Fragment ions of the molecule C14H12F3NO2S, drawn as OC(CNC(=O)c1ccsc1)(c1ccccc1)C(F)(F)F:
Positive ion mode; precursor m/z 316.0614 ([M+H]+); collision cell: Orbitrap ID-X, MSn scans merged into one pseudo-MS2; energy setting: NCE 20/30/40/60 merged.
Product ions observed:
Mz <- c(73.011, 79.021, 82.995, 110.990, 188.068, 298.051, 316.059)
relInt <- c(4, 4, 17, 100, 3, 6, 5)
ion <- c(NA, NA, "C4H3S+", "C5H3OS+", "C9H9F3N+", "C14H11F3NOS+", NA)
